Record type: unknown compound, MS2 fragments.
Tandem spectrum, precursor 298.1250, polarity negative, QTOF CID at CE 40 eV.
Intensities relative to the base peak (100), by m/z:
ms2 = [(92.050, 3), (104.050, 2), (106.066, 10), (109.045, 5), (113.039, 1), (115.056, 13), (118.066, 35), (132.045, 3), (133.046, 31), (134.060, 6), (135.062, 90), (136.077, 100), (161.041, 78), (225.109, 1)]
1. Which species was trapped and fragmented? [M-H]-
2. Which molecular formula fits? C18H18FNO2
3. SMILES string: O=C(Nc1ccc(CCO)cc1)C1CC1c1cccc(F)c1
